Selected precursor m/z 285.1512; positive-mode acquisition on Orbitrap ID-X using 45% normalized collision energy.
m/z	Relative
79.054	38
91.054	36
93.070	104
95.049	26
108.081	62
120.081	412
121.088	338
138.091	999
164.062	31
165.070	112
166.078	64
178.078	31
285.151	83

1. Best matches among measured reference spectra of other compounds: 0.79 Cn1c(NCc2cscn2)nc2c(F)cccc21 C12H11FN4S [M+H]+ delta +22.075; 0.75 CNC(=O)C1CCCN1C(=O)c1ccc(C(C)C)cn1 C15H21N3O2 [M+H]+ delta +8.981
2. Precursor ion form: [M+H]+
3. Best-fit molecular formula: C16H17FN4
4. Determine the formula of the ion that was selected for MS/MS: C16H18FN4+
5. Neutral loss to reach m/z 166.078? C8H9N
6. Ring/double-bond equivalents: 10
7. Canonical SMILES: Cc1ccc(CNc2nc3ccc(F)cc3n2C)nc1C
